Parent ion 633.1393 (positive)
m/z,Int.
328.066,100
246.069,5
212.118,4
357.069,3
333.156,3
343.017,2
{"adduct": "[2M+Na]+", "formula": "C12H19NO4S2", "precursor_ion": "C24H38N2NaO8S4+", "fragments": "328.066 C12H19NNaO4S2+", "smiles": "CC(C)(C)CC(CC(=O)O)NS(=O)(=O)c1ccsc1", "name": "5,5-dimethyl-3-(thiophene-3-sulfonamido)hexanoic acid", "instrument": "Bruker timsTOF Pro 2", "collision_energy": "stepped 20/40/60 eV", "ccs": "235.2"}
